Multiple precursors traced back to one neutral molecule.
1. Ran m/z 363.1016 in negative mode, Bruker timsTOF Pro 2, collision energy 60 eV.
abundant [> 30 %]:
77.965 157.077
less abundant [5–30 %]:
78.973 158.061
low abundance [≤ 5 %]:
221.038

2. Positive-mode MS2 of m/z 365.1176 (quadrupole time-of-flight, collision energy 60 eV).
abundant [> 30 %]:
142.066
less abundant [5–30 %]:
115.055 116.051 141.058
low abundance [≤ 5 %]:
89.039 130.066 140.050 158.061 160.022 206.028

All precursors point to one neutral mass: 364.1089 from 363.1016 as [M-H]-; 364.1103 from 365.1176 as [M+H]+.
Which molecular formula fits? C17H20N2O5S. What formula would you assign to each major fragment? from the [M-H]- precursor, 221.038 C10H9N2O2S-; 78.973 HNO2S-; 77.965 NO2S-. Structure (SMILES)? Cc1ccc2cccnc2c1S(=O)(=O)NCC1(C(=O)O)CCOCC1.
